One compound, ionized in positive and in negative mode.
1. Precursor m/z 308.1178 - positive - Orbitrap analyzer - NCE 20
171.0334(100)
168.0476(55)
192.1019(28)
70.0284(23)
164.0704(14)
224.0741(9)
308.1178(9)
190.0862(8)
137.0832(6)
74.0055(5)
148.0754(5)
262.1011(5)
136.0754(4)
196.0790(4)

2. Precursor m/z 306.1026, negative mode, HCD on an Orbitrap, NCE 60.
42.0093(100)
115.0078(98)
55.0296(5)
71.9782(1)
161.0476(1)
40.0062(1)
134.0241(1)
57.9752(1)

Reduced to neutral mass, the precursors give 307.1105 from 308.1178 as [M+H]+, 307.1099 from 306.1026 as [M-H]-.
1. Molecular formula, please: C13H17N5O2S
2. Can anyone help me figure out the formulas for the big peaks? from the [M+H]+ precursor, 192.1019 C11H14NO2+, 171.0334 C5H7N4OS+, 168.0476 C8H10NOS+, 164.0704 C9H10NO2+, 70.0284 C3H4NO+
3. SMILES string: CCOc1ccc(NC(=O)C(C)Sc2nnnn2C)cc1
